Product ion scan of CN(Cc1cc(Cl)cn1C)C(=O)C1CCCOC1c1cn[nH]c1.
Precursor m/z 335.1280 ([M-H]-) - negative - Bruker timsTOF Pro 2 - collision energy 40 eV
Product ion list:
95.026:100[C4H3N2O-] 114.011:16[C5H5ClN-] 335.129:9[C16H20ClN4O2-] 206.094:9[C10H12N3O2-] 278.107:9[C14H17ClN3O-] 176.083:8[C9H10N3O-] 119.061:4[C7H7N2-] 289.084:4[C14H14ClN4O-] 305.119:4[C15H18ClN4O-] 177.067:3[C9H9N2O2-] 194.051:3 149.072:2[C8H9N2O-] 207.033:2[C10H8ClN2O-]
CCS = 180.2
